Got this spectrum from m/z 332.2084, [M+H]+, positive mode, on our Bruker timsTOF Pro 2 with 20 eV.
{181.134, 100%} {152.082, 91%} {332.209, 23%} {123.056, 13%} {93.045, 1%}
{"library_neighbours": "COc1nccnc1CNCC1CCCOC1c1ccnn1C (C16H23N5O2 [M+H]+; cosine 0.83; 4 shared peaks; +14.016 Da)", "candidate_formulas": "C17H25N5O2 (+0.9 ppm), C14H29ClF3N3 (+2.8 ppm), C16H30ClN3O2 (-4.6 ppm), C12H25F4N5O (+4.8 ppm), C11H27F2N5O4 (-6.0 ppm); 16 CHNOPSFCl formulas within 10 ppm", "formula": "C17H25N5O2", "smiles": "CCn1nccc1C1OCCCC1CNCc1nccnc1OC"}
